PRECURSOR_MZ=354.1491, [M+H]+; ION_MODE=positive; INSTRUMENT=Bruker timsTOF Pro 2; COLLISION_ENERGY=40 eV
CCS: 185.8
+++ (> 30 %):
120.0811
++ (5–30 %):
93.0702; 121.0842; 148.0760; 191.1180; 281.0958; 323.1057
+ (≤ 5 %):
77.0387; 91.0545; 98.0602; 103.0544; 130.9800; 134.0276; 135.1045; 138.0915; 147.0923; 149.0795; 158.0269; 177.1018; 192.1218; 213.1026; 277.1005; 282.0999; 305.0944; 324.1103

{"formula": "C16H23N3O4S", "smiles": "CNC(=O)CC1CS(=O)(=O)CCN1C(=O)c1ccc(C(C)C)cn1"}
